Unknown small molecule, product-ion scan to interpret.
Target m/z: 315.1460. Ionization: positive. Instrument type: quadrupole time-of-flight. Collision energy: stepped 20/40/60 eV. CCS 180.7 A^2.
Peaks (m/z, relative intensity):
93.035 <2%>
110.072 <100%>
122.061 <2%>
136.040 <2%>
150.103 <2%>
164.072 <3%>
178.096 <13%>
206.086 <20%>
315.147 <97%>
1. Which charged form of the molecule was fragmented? [M+H]+
2. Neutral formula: C16H18N4O3
3. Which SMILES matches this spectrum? Cn1cc(N2CC(C(=O)Nc3cccc(O)c3)CCC2=O)cn1
4. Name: N-(3-hydroxyphenyl)-1-(1-methyl-1H-pyrazol-4-yl)-6-oxopiperidine-3-carboxamide
